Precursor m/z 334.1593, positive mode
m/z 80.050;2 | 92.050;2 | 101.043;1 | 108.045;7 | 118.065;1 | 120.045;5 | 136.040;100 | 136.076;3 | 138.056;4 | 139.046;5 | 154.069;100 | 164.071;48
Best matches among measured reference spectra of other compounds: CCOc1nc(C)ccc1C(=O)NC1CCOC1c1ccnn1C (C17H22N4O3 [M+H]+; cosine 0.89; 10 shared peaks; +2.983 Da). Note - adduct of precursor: [M+H]+. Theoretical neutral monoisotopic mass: 333.1511. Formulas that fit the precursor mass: C14H21F6NO (-2.1 ppm), C17H23N3O2S (+2.8 ppm), C15H25FNO4P (+4.5 ppm), C12H23F4N3OS (+6.7 ppm); 47 CHNOPSFCl formulas within 10 ppm. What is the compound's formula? C17H23N3O2S. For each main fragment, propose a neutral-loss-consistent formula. 164.071 C9H10NO2+; 154.069 C8H12NS+; 136.040 C7H6NO2+; 120.045 C7H6NO+; 108.045 C6H6NO+. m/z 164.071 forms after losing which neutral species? C8H14N2S. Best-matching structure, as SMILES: c1cc(C(=O)NCCc2nc(CC)c(C)s2)c(OCC)nc1C. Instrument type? Bruker timsTOF Pro 2. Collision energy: 40 eV. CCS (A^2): 181.6.
